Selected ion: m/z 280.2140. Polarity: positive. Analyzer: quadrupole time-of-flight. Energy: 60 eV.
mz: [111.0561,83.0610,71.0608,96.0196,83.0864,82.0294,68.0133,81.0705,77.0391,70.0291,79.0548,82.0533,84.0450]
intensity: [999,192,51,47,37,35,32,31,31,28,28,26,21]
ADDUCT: [M+H]+
NEUTRAL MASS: 279.2059
FORMULA: C14H25N5O
PRECURSOR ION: C14H26N5O+
SMILES: NCCn1cc(C(=O)NCCCC2CCCCC2)nn1
